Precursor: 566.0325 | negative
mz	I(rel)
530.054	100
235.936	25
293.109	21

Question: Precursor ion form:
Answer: [M+Cl]-
Question: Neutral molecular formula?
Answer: C21H21F3IN3O2
Question: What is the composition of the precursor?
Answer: C21H21ClF3IN3O2-
Question: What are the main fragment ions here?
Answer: 530.054 C21H20F3IN3O2-
Question: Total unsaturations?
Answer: 11
Question: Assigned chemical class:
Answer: Benzoic acids and derivatives
Question: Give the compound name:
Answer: Cobimetinib
Question: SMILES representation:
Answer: O=C(c1ccc(F)c(F)c1Nc1ccc(I)cc1F)N1CC(O)(C2CCCCN2)C1
Question: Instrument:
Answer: Orbitrap ID-X
Question: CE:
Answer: NCE 15
